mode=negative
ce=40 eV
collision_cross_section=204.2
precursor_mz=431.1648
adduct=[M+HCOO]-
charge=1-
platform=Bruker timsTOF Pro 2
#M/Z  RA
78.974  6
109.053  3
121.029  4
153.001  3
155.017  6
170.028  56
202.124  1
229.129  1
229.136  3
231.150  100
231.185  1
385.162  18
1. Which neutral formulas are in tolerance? C21H26N2O3S (+0.5 ppm), C21H24ClFN4 (-2.0 ppm), C15H28F2N2O5S (-5.4 ppm), C9H23F5N8OS (+7.8 ppm), C16H23F5N2O3 (+9.6 ppm); 99 CHNOPSFCl formulas within 10 ppm
2. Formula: C21H26N2O3S
3. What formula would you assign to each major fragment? 385.162 C21H25N2O3S-; 231.150 C14H19N2O-; 170.028 C7H8NO2S-; 155.017 C7H7O2S-; 109.053 C6H7NO-; 78.974 HNO2S-
4. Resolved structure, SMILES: Cc1ccc(CNC(=O)C2CCN(S(=O)(=O)Cc3ccccc3)CC2)cc1
